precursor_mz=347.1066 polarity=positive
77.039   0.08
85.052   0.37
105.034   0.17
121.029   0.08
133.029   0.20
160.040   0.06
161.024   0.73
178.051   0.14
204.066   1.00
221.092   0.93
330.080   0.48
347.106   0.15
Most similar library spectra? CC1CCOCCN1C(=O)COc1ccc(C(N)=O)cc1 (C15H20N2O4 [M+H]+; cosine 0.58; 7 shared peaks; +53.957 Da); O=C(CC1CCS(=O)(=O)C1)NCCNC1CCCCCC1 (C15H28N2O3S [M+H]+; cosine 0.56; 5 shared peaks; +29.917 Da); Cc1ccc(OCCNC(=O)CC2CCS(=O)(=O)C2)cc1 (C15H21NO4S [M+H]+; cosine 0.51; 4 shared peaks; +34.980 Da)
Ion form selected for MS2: [M+H]+
What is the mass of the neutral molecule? 346.0987
So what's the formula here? C17H18N2O4S
Can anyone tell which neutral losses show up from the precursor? H3N (ammonia) to 330.080
What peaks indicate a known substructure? 105.034 = benzoyl; 77.039 = phenyl
Structural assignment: NC(=O)c1cccc(OCC(=O)NCCS(=O)c2ccccc2)c1
Which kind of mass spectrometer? Bruker timsTOF Pro 2
Energy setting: 20/40/60 eV combined
CCS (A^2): 173.8
